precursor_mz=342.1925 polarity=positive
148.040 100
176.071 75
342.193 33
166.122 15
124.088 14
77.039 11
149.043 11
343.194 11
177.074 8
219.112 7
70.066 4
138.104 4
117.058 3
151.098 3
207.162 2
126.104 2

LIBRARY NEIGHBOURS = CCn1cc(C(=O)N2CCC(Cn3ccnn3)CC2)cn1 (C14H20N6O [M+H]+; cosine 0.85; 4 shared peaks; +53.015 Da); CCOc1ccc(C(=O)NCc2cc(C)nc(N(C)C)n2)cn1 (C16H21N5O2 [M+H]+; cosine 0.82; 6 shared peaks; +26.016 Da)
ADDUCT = [M+H]+
CANDIDATE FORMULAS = C18H23N5O2 (+0.1 ppm), C10H27N7O4S (+2.1 ppm), C13H24ClN9 (+2.6 ppm), C13H23F4N5O (+4.0 ppm), C16H22F3N5 (+7.3 ppm); 29 CHNOPSFCl formulas within 10 ppm
FORMULA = C18H23N5O2
PRECURSOR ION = C18H24N5O2+
DIAGNOSTIC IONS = 77.039 = phenyl
SMILES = CC(C)c1nnc2n1CCN(CCCn1c(=O)oc3ccccc31)C2
INSTRUMENT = Bruker timsTOF Pro 2
COLLISION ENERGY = 40 eV
CCS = 172.9
